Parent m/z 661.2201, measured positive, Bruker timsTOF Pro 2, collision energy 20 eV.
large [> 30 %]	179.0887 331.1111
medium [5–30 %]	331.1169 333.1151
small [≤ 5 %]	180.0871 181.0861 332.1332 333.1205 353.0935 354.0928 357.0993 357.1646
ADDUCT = [2M+H]+
FORMULA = C14H22N2O3S2
FRAGMENTS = 179.0887 C11H15S+
SMILES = CNS(=O)(=O)CC(=O)NCc1cc2c(s1)CCC(C)(C)C2
